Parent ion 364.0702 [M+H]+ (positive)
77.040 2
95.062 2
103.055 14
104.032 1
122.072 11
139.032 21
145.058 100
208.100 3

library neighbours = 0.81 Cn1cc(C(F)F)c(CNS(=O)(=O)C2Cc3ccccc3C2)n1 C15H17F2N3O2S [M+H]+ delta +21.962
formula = C14H16ClF2N3O2S
smiles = Cn1cc(C(F)F)c(CNS(=O)(=O)CCc2cccc(Cl)c2)n1
instrument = Bruker timsTOF Pro 2
collision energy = 40 eV
ccs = 175.0
